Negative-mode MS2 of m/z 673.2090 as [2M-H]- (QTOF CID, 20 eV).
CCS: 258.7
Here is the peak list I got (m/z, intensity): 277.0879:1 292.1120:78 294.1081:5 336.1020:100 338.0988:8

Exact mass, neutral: 337.1081
Can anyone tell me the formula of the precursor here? C34H39Cl2N2O8-
Annotation, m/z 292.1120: C16H19ClNO2-
What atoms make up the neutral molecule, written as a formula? C17H20ClNO4
Unsaturation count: 8
Which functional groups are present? carboxylic acid, amide, methoxy, benzene ring, aryl chloride
Can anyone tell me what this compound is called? 2-(3-chloro-4-methoxyphenyl)-2-[(cyclohept-4-en-1-yl)formamido]acetic acid
Structural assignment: COc1ccc(C(NC(=O)C2CCC=CCC2)C(=O)O)cc1Cl
